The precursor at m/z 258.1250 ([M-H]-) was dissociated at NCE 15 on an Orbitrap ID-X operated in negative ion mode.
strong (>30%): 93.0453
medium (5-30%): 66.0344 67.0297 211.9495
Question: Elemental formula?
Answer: C14H17N3O2
Question: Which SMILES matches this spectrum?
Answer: CN(CCn1cccn1)C(C(=O)O)c1ccccc1
